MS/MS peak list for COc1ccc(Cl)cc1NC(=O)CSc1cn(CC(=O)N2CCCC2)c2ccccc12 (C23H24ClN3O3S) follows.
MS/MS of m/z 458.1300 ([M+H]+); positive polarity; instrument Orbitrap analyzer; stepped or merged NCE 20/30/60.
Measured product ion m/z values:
strong (> 30 %)	162.0371	259.0899	301.1005
medium (5–30 %)	202.0321	458.1293
weak (≤ 5 %)	72.0806	84.0807	98.0599	118.0650	130.0650	142.0319	174.0372	226.1101	366.1363
